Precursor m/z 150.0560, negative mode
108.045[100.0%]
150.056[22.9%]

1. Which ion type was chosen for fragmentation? [M-H]-
2. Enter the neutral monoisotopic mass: 151.0633
3. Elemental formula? C8H9NO2
4. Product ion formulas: 108.045 C6H6NO-
5. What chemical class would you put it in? Benzenoids > Benzene and substituted derivatives > Anilides
6. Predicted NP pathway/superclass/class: Alkaloids > Anthranilic acid alkaloids
7. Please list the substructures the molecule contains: amide; phenol; benzene ring
8. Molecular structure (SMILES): CC(=O)Nc1ccccc1O
9. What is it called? 2-Acetamidophenol
10. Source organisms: Streptomyces xanthophaeus, Huperzia serrata
11. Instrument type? Orbitrap ID-X
12. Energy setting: NCE 15%
